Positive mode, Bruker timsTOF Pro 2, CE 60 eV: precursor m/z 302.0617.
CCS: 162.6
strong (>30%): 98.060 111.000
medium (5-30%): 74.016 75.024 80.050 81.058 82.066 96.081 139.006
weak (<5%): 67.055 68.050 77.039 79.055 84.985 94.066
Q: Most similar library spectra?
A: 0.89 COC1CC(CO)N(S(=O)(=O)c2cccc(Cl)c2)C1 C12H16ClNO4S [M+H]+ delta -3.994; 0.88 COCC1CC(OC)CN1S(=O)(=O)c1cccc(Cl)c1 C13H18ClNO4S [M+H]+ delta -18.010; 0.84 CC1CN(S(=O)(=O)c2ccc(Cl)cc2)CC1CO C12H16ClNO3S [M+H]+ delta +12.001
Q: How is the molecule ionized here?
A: [M+H]+
Q: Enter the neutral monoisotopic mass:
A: 301.0539
Q: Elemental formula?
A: C13H16ClNO3S
Q: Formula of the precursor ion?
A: C13H17ClNO3S+
Q: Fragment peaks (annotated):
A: 111.000 C6H4Cl+; 98.060 C5H8NO+; 96.081 C6H10N+; 75.024 C6H3+; 74.016 C6H2+
Q: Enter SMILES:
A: O=S(=O)(c1ccc(Cl)cc1)N1CCOC2(CCC2)C1
